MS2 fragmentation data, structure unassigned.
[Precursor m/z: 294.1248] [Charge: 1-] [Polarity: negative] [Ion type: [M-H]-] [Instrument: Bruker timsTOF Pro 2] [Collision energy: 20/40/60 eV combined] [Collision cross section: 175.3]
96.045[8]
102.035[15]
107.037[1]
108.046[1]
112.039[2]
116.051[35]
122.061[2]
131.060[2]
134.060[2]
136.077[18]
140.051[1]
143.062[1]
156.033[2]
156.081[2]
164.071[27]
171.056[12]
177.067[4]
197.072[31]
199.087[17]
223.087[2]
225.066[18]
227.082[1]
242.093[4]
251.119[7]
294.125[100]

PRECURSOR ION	C17H16N3O2-
FORMULA	C17H17N3O2
SMILES	CC#CCNC(=O)C1CCC(=O)N1Cc1cccc(C#N)c1
